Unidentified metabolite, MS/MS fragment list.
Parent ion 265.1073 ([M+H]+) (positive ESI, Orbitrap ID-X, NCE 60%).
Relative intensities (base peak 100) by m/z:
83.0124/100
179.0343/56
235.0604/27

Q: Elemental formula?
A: C14H16O5
Q: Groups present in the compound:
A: methoxy, benzene ring
Q: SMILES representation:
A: COc1cc(C)c2c(OC)c(C)c(=O)oc2c1OC
Q: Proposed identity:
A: 4,7,8-trimethoxy-3,5-dimethylchromen-2-one
